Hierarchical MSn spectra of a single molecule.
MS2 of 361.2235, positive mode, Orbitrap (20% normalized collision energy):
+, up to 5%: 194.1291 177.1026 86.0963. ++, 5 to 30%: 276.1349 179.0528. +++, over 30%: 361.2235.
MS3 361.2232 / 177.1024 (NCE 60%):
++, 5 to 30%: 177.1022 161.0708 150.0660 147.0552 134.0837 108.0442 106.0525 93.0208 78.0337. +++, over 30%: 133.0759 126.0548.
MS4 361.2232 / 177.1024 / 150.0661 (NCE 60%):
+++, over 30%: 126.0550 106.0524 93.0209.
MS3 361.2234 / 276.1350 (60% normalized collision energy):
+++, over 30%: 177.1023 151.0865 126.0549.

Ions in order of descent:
C19H29N4O3+, minus C9H16N2O2 gives C10H13N2O+
C19H29N4O3+, minus C5H11N gives C14H18N3O3+
{"adduct": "[M+H]+", "formula": "C19H28N4O3", "smiles": "COc1ccnc(N2CCN(C(=O)C3CC(=O)N(CC(C)C)C3)CC2)c1"}
